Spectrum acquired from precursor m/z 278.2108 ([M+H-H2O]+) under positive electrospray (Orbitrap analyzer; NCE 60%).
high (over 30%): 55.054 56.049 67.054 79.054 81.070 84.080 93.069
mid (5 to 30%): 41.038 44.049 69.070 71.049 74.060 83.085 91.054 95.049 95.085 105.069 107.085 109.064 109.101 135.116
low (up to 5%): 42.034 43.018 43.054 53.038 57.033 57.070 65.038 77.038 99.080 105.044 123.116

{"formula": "C17H29NO3", "smiles": "CC(O)(CC(=O)NC1CCOC2(CCCCC2)C1)C1CC1"}
